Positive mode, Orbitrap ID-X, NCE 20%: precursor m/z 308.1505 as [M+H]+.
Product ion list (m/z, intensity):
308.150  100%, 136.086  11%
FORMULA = C17H17N5O
SMILES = O=C(NCc1nnc2n1CCCC2)c1ccc2ccccc2n1
